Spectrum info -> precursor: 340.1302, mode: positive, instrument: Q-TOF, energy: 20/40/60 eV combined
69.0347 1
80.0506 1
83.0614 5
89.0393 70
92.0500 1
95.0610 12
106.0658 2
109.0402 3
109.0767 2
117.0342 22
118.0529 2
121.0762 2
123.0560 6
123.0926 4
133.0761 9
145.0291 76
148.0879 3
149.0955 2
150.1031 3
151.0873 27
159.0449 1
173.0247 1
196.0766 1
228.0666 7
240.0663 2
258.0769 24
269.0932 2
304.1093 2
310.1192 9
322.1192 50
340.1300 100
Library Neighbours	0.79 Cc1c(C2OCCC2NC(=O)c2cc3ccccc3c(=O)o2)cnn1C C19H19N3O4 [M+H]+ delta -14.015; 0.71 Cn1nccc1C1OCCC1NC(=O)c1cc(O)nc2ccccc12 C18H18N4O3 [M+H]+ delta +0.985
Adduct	[M+H]+
Neutral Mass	339.1219
Formula	C18H17N3O4
Fragments	322.1192 C18H16N3O3+; 151.0873 C8H11N2O+; 145.0291 C9H5O2+
Rdbe	12
Smiles	Cn1nccc1C1OCCC1NC(=O)c1cc2ccccc2c(=O)o1
